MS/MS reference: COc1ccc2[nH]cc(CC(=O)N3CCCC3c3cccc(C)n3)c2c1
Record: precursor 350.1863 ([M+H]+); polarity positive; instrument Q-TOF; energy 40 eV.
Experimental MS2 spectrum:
160.0762 | 999
163.1233 | 711
188.0711 | 425
146.0968 | 305
94.0652 | 261
134.0967 | 164
145.0525 | 86
131.0731 | 66
